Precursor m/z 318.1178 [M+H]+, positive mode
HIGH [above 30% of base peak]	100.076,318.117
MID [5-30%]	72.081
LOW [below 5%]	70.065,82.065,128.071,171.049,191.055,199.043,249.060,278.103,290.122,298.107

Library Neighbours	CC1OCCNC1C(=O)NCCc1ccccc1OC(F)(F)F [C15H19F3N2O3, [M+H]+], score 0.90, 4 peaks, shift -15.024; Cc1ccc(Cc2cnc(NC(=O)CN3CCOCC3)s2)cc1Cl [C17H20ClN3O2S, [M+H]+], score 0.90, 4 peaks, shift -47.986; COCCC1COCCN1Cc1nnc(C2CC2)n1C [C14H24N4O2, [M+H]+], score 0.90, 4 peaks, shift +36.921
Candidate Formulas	C14H18ClF2N3O (-0.4 ppm), C11H21F2NO5S (-1.0 ppm), C12H14F3N5O2 (+1.8 ppm), C10H20FNO9 (-5.3 ppm); 46 CHNOPSFCl formulas within 10 ppm
Formula	C12H14F3N5O2
Fragments	249.060 C8H8F3N4O2+, 100.076 C5H10NO+, 72.081 C4H10N+
Smiles	CC1CNCC(c2nc(-c3cn(C)nc3C(F)(F)F)no2)O1
Instrument	Bruker timsTOF Pro 2
Collision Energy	20 eV
Ccs	165.5
